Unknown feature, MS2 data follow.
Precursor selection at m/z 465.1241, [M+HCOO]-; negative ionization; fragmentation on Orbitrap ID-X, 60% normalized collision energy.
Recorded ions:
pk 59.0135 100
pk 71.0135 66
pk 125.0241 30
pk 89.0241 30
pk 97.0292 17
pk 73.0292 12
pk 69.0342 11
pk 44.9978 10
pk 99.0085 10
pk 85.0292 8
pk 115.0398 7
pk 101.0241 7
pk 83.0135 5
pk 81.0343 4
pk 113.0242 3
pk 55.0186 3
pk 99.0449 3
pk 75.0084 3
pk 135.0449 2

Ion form [M+HCOO]-; neutral M computed as 465.1241 - 44.9982 = 420.1259.
Even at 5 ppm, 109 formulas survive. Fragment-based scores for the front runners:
C23H26Cl2O3 0.0 ppm, 100%
C30H16N2O -0.9 ppm, 100%
C14H16N10O6 +1.1 ppm, 100%
C17H24O12 -2.1 ppm, 100%
Tied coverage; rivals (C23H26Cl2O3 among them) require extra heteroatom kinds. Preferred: C17H24O12, -2.1 ppm, RDBE 6.
Peak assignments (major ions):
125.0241 C6H5O3-, loss of C12H20O11
99.0085 C4H3O3-, loss of C14H22O11
97.0292 C5H5O2-, loss of C13H20O12
89.0241 C3H5O3-, loss of C15H20O11
73.0292 C3H5O2-, loss of C15H20O12
71.0135 C3H3O2-, loss of C15H22O12
69.0342 C4H5O-, loss of C14H20O13
59.0135 C2H3O2-, loss of C16H22O12; acetate or sugar cross-ring ion
44.9978 CHO2-, loss of C17H24O12
Substructure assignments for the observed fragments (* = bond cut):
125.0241 *Oc1c(C)occc1=O
99.0085 *C1OCC(*)(O)C1O
97.0292 *c1occc(=O)c1*
73.0292 *CC(*)(O)CO
Q: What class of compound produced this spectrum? Organooxygen compounds / Carbohydrates and carbohydrate conjugates
Everything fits Cc1occc(=O)c1OC1OC(COC2OCC(O)(CO)C2O)C(O)C(O)C1O, a C17H24O12 molecule.
Spatial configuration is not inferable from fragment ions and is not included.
